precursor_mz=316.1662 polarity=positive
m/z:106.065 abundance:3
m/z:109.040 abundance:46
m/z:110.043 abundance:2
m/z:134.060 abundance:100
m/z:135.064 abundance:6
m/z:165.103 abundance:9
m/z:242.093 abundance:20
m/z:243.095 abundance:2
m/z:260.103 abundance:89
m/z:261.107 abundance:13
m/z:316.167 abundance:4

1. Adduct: [M+H]+
2. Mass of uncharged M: 315.1583
3. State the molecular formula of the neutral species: C17H21N3O3
4. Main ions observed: 260.103 C13H14N3O3+, 134.060 C8H8NO+, 109.040 C5H5N2O+
5. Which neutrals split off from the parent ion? C4H8 (butene) to 260.103
6. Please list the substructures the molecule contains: carboxylic acid; amide; benzene ring; pyrazole
7. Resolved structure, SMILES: Cc1ccc(NC(=O)c2cc(C)n(C(C)(C)C)n2)cc1C(=O)O
8. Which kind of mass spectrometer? Bruker timsTOF Pro 2
9. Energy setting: 20 eV
10. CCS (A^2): 182.5
